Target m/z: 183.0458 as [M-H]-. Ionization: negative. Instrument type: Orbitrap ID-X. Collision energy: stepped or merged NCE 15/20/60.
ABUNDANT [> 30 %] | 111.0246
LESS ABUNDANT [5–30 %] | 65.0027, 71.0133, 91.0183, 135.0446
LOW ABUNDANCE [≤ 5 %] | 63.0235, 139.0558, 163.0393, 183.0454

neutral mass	184.0536
formula	C9H9FO3
name	2-(2-fluorophenoxy)propanoic acid
smiles	O(c1ccccc1F)C(C)C(=O)O
